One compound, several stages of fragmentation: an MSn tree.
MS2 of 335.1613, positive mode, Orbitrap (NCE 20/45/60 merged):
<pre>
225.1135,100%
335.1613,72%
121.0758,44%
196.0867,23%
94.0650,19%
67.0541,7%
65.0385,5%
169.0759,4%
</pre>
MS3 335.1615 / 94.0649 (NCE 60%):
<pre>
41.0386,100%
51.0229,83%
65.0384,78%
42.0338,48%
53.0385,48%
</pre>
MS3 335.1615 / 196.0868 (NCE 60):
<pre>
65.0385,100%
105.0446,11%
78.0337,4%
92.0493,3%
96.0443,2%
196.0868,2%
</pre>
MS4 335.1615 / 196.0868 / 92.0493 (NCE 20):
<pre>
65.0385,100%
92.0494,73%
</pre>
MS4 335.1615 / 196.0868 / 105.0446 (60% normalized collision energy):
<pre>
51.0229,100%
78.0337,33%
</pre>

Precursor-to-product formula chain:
C18H19N6O+, minus C6H9N3O gives C12H10N3+, minus C6H5N gives C6H5N2+
{"adduct": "[M+H]+", "formula": "C18H18N6O", "smiles": "c1cncc(-c2nc3c(c(NCc4nc(C5CC5)no4)n2)CCC3)c1"}
